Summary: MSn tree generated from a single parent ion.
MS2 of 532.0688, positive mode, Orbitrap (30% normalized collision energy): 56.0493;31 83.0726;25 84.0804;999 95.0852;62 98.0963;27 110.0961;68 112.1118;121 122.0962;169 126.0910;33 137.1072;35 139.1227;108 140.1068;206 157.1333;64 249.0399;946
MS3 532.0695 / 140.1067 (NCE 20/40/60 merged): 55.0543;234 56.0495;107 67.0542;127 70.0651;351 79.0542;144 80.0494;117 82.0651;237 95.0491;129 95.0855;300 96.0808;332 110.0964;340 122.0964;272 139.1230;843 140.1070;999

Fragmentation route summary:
C21H22F3IN3O2+, minus C13H8F3IN2O gives C8H14NO+
1. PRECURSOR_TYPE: [M+H]+
2. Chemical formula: C21H21F3IN3O2
3. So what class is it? Benzenoids > Benzene and substituted derivatives > Benzoic acids and derivatives
4. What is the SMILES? C1CCCNC1C1(O)CN(C(=O)c2ccc(F)c(F)c2Nc2ccc(I)cc2F)C1
5. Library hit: Cobimetinib
